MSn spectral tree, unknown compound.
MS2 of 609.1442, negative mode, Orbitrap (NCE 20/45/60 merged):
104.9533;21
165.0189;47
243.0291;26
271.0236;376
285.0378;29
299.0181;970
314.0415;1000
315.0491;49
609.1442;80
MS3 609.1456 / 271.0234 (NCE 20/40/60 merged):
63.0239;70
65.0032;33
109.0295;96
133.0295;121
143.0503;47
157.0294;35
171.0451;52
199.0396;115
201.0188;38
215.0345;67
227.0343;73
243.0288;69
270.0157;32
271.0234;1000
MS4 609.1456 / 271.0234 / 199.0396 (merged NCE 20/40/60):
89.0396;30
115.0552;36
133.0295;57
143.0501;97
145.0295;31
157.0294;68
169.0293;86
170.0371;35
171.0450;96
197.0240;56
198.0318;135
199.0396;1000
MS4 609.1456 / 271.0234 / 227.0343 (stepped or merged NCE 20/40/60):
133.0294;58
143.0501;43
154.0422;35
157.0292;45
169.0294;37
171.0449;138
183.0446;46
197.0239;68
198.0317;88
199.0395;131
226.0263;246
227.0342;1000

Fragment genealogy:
C27H29O16-, minus C13H22O10 gives C14H7O6-, minus CO2 gives C13H7O4-
Adduct	[M-H]-
Formula	C27H30O16
Class	Phenylpropanoids and polyketides > Flavonoids > Flavonoid glycosides
Smiles	COc1cc(O)c2c(=O)c(OC3OC(CO)C(O)C(O)C3OC3OCC(O)C(O)C3O)c(-c3ccc(O)c(O)c3)oc2c1
